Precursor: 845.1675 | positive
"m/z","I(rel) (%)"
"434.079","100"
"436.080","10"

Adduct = [2M+Na]+
Formula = C20H17N3O5S
Instrument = Bruker timsTOF Pro 2
Collision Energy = 40 eV
Ccs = 269.4
